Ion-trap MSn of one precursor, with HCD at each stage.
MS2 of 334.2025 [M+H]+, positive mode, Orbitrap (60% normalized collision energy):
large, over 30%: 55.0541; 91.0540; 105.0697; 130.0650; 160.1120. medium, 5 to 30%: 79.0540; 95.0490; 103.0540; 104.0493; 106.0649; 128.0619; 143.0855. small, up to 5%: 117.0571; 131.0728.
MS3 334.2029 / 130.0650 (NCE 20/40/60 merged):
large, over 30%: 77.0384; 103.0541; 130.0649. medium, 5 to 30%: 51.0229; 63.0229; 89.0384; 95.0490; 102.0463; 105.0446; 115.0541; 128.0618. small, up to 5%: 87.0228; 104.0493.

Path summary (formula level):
C20H24N5+, minus C11H16N4 gives C9H8N+
1. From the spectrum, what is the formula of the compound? C20H23N5
2. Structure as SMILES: CCC(C)(N=Cc1ccccc1)c1nnnn1-c1c(C)cccc1C
3. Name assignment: N-benzylidene-N-{1-[1-(2,6-dimethylphenyl)-1H-tetraazol-5-yl]-1-methylpropyl}amine
